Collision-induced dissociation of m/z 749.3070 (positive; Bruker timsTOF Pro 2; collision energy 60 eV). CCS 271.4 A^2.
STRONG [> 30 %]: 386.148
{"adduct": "[2M+Na]+", "formula": "C21H21N3O3"}
